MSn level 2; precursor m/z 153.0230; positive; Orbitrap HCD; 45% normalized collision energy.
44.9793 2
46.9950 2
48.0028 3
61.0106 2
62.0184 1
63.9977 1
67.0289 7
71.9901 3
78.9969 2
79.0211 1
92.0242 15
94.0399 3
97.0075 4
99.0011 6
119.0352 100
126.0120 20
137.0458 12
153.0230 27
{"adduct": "[M+H]+", "formula": "C5H4N4S", "class": "Organoheterocyclic compounds > Imidazopyrimidines > Purines and purine derivatives", "smiles": "c1(S)ncnc2nc[nH]c12", "name": "mercaptopurine"}
